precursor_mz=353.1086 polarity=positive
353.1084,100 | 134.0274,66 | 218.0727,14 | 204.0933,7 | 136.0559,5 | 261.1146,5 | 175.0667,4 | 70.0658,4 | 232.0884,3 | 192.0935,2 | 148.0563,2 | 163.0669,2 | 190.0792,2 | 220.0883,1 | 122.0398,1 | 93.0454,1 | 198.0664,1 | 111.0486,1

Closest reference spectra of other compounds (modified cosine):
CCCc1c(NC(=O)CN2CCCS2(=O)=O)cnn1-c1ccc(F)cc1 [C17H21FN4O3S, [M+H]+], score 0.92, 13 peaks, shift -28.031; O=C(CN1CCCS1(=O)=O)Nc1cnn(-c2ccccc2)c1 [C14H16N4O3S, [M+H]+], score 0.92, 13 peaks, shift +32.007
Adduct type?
[M+H]+
Q: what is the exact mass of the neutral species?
352.1005
Chemical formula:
C15H17FN4O3S
Compute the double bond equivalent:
9
Any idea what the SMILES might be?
n1cc(NC(=O)CN2CCCS2(=O)=O)c(C)n1-c1ccccc1F
Instrument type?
Bruker timsTOF Pro 2
Collision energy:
20/40/60 eV combined
CCS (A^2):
180.6
